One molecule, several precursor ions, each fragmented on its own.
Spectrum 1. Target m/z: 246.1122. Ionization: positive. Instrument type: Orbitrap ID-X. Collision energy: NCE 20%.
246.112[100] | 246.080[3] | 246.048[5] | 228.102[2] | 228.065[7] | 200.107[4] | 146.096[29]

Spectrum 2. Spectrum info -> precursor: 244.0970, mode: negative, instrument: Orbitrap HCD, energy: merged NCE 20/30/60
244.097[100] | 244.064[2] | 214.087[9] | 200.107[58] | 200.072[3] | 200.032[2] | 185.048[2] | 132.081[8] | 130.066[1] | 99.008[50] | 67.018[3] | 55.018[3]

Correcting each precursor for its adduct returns 245.1049 from 246.1122 as [M+H]+; 245.1043 from 244.0970 as [M-H]-.
{"formula": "C14H15NO3", "fragments": "from the [M-H]- precursor, 214.087 C13H12NO2-, 200.107 C13H14NO-, 132.081 C9H10N-, 99.008 C4H3O3-", "smiles": "O=C(O)C1CC(=O)N(c2ccc3c(c2)CCC3)C1"}
